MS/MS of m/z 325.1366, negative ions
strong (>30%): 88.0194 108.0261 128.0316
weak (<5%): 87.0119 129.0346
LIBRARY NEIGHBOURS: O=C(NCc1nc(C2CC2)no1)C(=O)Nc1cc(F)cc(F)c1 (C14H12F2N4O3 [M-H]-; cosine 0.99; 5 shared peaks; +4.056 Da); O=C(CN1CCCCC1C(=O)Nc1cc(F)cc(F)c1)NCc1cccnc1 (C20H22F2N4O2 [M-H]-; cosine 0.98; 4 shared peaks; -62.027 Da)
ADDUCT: [M-H]-
NEUTRAL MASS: 326.1442
FORMULA: C16H20F2N2O3
RDBE: 7
SMILES: CCOC1CC(NC(=O)C(=O)Nc2cc(F)cc(F)c2)C1(C)C
INSTRUMENT: Bruker timsTOF Pro 2
COLLISION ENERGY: 60 eV
CCS: 183.6
